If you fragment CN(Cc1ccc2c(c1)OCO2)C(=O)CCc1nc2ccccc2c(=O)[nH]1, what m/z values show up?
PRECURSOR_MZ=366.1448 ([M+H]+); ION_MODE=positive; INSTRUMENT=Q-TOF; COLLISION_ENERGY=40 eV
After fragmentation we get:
High, above 30% of base peak at m/z 135.0450.
Mid, 5-30% at m/z 173.0718,201.0665.
Low, below 5% at m/z 77.0390.
CCS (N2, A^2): 188.8
